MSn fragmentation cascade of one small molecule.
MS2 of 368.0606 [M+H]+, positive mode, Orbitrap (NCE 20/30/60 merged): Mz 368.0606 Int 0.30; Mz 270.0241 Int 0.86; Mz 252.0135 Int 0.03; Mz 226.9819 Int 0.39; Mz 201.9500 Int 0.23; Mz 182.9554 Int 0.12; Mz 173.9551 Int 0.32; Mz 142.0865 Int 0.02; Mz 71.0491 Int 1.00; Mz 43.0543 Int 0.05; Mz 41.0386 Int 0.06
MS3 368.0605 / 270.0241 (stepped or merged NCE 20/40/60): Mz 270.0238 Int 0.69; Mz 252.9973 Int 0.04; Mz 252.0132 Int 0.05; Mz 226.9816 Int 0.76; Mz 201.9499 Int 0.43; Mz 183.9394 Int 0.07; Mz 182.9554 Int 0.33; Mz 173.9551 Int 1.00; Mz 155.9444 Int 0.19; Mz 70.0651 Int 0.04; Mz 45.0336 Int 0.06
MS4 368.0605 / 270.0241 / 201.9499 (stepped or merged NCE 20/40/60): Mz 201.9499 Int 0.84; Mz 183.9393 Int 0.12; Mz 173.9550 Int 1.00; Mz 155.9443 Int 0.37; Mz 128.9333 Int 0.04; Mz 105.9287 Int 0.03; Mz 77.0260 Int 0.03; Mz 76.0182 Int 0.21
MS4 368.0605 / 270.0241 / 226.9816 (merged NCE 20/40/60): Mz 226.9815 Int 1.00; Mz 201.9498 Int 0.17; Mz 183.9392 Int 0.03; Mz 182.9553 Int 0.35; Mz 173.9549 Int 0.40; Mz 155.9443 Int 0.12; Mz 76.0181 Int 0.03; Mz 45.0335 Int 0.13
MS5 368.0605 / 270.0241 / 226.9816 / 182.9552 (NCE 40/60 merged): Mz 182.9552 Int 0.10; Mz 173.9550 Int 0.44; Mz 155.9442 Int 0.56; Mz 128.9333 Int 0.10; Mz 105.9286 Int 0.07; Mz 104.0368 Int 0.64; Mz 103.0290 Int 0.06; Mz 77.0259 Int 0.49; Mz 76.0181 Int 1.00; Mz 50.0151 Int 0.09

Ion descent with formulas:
C15H19BrN3O3+, minus C5H6O2 gives C10H13BrN3O+, minus C2H5N gives C8H8BrN2O+, minus C2H4O gives C6H4BrN2+
FORMULA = C15H18BrN3O3
SMILES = O=C(c1ccc(Br)cn1)N1CCN(C(=O)C2CCCO2)CC1
NAME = 1-(5-bromopyridine-2-carbonyl)-4-(oxolane-2-carbonyl)piperazine
